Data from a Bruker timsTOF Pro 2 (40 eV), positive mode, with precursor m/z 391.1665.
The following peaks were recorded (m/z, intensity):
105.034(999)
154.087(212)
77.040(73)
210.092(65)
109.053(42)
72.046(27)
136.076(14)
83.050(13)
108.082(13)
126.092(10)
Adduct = [M+H]+
Formula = C23H22N2O4
Groups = amide, benzene ring, morpholine, furan
Smiles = O=C(NC(C(=O)N1CCOC(c2ccco2)C1)c1ccccc1)c1ccccc1
